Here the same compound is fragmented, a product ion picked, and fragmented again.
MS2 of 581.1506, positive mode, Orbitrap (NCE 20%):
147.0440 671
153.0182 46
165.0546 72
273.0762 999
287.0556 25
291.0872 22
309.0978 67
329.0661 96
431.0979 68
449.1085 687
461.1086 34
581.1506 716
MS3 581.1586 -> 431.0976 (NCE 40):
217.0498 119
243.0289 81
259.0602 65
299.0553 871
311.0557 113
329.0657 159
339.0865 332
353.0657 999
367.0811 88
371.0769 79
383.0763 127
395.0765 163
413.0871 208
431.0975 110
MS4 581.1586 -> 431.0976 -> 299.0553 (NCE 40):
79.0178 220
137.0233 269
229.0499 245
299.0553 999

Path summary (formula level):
C26H29O15+ -(C5H10O5)-> C21H19O10+ -(C5H8O4)-> C16H11O6+
{"adduct": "[M+H]+", "formula": "C26H28O15", "name": "2''-O-beta-D-Xylopyranosylorientin", "smiles": "O=c1cc(-c2ccc(O)c(O)c2)oc2c(C3OC(CO)C(O)C(O)C3OC3OCC(O)C(O)C3O)c(O)cc(O)c12", "main_family": "Ranunculaceae"}
